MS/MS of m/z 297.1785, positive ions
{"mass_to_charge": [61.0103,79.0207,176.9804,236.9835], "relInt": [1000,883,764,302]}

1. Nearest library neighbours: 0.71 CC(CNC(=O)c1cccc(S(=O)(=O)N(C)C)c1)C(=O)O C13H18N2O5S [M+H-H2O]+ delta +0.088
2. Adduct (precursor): [M+Na]+
3. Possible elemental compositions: C13H26N2O4 (+0.1 ppm), C14H22N6 (-4.8 ppm)
4. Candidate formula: C13H26N2O4
5. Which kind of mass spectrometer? Orbitrap ID-X
6. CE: NCE 60%
